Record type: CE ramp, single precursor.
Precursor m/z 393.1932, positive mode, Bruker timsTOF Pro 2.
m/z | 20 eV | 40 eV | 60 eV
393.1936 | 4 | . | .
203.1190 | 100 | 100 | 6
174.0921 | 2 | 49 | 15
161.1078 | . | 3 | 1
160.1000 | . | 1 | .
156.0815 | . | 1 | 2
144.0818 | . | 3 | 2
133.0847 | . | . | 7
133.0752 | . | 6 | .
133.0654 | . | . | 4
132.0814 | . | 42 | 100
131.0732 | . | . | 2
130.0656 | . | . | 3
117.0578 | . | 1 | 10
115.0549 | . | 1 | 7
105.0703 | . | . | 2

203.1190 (C12H15N2O+) is most intense at low collision energy but is overtaken by 132.0814 (C9H10N+) at high collision energy.
ADDUCT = [M+H]+
FRAGMENTS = 203.1190 C12H15N2O+, 174.0921 C11H12NO+, 132.0814 C9H10N+
FORMULA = C22H24N4O3
SMILES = CCOc1ccc(-c2noc(CN3CCc4c(cccc4NC(C)=O)C3)n2)cc1
